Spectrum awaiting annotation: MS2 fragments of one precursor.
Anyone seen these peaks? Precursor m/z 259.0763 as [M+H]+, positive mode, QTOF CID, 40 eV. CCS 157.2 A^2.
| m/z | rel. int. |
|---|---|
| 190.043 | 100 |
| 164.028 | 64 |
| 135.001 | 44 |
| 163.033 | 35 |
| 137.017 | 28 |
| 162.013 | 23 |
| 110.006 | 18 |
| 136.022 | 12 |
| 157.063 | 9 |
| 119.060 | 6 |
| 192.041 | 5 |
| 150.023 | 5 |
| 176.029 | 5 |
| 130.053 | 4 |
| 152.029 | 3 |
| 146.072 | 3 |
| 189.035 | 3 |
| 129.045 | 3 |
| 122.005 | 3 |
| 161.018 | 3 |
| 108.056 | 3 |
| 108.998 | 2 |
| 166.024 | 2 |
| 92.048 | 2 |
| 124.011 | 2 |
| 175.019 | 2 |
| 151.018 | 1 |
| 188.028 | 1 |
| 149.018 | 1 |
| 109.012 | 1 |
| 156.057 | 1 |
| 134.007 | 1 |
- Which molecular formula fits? C11H10N6S
- Annotation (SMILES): c1nc(N2CC(n3cncn3)C2)c2ccsc2n1
